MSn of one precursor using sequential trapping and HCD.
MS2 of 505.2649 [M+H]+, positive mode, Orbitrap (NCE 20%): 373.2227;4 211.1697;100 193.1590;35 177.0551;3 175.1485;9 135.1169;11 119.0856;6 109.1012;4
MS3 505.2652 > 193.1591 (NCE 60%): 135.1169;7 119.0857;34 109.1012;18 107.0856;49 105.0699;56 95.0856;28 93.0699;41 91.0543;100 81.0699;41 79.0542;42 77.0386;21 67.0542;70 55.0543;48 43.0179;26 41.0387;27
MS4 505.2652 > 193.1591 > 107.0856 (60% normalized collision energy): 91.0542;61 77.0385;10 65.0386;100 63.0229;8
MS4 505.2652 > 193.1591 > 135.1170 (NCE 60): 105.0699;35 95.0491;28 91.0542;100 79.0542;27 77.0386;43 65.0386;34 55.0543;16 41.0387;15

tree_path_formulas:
C24H41O11+ -(C11H20O10)-> C13H21O+ -(C5H10O)-> C8H11+
C24H41O11+ -(C11H20O10)-> C13H21O+ -(C3H6O)-> C10H15+
1. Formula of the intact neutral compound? C24H40O11
2. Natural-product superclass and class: Terpenoids > Apocarotenoids
3. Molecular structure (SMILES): O1C(COC2OCC(O)C(O)C2O)C(O)C(O)C(O)C1OC(C)CCC1C(C)=CC(=O)CC1(C)C
4. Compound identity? 2-Cyclohexen-1-one, 3,5,5-trimethyl-4-(3-((6-O-beta-D-xylopyranosyl-beta-D-glucopyranosyl)oxy)butyl)-
5. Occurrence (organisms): Salacia chinensis
